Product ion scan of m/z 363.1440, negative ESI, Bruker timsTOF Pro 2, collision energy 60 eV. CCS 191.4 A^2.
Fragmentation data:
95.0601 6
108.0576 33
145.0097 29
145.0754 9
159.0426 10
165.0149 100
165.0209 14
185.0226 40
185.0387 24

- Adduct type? [M-H]-
- Assign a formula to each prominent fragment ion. 185.0226 C9H4F3O-, 159.0426 C8H6F3-, 145.0097 C9H2FO-
- Molecular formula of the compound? C18H19F3N4O
- Note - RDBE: 10
- Functional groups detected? amide, benzene ring, piperazine, pyrimidine, trifluoromethyl
- Structure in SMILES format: Cc1nccc(N2CCN(C(=O)Cc3cccc(C(F)(F)F)c3)CC2)n1
